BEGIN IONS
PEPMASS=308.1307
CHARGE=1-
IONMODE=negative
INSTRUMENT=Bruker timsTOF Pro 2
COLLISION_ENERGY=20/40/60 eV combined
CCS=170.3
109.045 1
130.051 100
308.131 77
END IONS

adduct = [M-H]-
neutral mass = 309.1376
candidate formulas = C16H20FNO4 (+1.1 ppm), C11H21ClFN5O2 (+3.9 ppm), C19H19NO3 (+4.8 ppm), C11H23N3O5S (+6.9 ppm); 31 CHNOPSFCl formulas within 10 ppm
formula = C16H20FNO4
fragments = 130.051 C5H8NO3-
smiles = O=C(O)C1CN(C(=O)CC(C)Cc2cccc(F)c2)CCO1
name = 4-[4-(3-fluorophenyl)-3-methylbutanoyl]morpholine-2-carboxylic acid
